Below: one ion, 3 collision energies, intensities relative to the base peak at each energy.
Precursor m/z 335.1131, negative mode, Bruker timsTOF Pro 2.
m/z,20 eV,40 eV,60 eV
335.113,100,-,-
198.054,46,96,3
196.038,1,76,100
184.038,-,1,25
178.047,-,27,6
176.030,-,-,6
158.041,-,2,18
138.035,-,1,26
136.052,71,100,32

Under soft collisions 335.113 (C16H14F3N4O-) leads; under hard collisions 196.038 (C10H5F3N-) leads.
1. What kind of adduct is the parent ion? [M-H]-
2. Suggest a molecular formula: C16H15F3N4O
3. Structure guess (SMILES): Cc1n[nH]c(C)c1NC(=O)c1cc2cc(C(F)(F)F)ccc2n1C
